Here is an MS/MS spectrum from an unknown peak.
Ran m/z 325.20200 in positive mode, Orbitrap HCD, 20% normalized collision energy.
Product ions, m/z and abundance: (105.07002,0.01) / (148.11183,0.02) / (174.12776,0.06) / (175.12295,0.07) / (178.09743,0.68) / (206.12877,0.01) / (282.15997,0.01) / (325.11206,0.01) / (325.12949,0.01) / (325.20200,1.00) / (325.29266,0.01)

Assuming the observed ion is [M+H]+, M is 325.20200 - 1.0073 = 324.1947 Da.
12 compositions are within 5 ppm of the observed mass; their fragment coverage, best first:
C19H24N4O -0.9 ppm, 100%
C16H25FN4O2 -4.4 ppm, 99%
C9H22F2N10O +0.3 ppm, 20%
C12H21FN10 +3.9 ppm, 18%
Best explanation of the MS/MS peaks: C19H24N4O (-0.9 ppm, RDBE 10).
How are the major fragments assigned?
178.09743 C9H12N3O+, loss of C10H13N
175.12295 C11H15N2+, loss of C8H10N2O
174.12776 C12H16N+, loss of C7H9N3O
Suggested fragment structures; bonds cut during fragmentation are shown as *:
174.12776 *CCN(CC*)CCc1ccccc1
Identified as O=c1c(N2CCN(CCc3ccccc3)CC2)nccn1C1CC1 (molecular formula C19H24N4O).
